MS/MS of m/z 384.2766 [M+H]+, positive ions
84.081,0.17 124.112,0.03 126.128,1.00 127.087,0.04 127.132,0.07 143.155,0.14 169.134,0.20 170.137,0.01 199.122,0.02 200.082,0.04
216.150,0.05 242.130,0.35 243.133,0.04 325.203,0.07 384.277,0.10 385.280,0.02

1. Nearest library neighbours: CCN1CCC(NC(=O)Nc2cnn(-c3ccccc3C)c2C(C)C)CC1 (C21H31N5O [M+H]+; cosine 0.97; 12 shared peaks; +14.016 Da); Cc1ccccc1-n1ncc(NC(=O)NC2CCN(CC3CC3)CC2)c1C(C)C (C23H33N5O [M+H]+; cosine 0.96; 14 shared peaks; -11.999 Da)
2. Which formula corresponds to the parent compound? C22H33N5O
3. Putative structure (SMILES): Cc1ccccc1-n1ncc(NC(=O)NC2CCN(C(C)C)CC2)c1C(C)C
4. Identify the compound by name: 3-[1-(2-methylphenyl)-5-(propan-2-yl)-1H-pyrazol-4-yl]-1-[1-(propan-2-yl)piperidin-4-yl]urea
5. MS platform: Bruker timsTOF Pro 2
6. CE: 40 eV
7. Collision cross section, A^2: 199.1
